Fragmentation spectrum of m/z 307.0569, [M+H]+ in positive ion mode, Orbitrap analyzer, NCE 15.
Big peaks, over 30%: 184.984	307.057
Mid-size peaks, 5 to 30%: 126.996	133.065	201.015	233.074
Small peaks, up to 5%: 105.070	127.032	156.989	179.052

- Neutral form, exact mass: 306.0497
- Proposed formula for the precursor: C14H15N2O2S2+
- Formula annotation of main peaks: 233.074 C12H13N2OS+, 184.984 C6H5N2OS2+, 133.065 C9H9O+, 126.996 C4H3N2OS+
- Suggest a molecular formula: C14H14N2O2S2
- Top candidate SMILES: CCOc1ccccc1C1SCC(=O)N1c1nccs1
